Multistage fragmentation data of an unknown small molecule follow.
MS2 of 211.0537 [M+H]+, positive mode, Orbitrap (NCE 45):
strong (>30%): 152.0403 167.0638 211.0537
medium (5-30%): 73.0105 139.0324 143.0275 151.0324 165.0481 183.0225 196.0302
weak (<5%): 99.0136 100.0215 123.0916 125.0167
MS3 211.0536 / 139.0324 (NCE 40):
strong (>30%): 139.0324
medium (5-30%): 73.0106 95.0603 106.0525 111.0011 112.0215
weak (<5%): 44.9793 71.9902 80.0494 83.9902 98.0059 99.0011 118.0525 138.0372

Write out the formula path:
C9H11N2O2S+, minus C3H4O2 gives C6H7N2S+
FORMULA: C9H10N2O2S
SMILES: n12cc(C)sc1nc(CC)c2C(=O)O
